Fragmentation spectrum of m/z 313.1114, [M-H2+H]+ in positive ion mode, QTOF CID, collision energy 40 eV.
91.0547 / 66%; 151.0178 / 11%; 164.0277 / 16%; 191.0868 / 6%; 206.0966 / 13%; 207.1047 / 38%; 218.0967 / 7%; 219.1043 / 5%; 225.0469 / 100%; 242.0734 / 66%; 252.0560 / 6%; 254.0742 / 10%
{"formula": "C18H19ClN2O", "precursor_ion": "C18H18ClN2O+", "fragments": "242.0734 C15H13ClN+, 225.0469 C15H10Cl+, 91.0547 C7H7+", "smiles": "c1c(Cl)ccc2c1CN(C(=O)CCN)C(c1ccccc1)C2", "name": "3-amino-1-(7-chloro-3-phenyl-1,2,3,4-tetrahydroisoquinolin-2-yl)propan-1-one"}
